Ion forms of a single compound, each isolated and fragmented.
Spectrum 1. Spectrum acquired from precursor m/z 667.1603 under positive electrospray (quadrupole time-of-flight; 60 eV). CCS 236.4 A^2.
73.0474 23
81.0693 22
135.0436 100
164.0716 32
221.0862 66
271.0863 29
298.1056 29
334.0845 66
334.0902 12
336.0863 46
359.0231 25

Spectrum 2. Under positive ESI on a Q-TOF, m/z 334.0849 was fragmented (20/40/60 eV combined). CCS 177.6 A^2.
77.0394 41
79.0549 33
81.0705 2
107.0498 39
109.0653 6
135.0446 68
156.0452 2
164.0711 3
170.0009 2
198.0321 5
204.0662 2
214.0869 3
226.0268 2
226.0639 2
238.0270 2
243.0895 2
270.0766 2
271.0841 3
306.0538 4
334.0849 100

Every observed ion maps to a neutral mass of 333.0765 from 667.1603 as [2M+H]+, 333.0776 from 334.0849 as [M+H]+.
FORMULA: C17H16ClNO4
FRAGMENTS: from the [2M+H]+ precursor, 334.0845 C17H17ClNO4+, 164.0716 C9H10NO2+, 135.0436 C8H7O2+, 81.0693 C6H9+
NAME: N-(8-chloro-3,4-dihydro-2H-1,5-benzodioxepin-7-yl)-2-cyclopropylfuran-3-carboxamide
SMILES: O=C(Nc1cc2c(cc1Cl)OCCCO2)c1ccoc1C1CC1
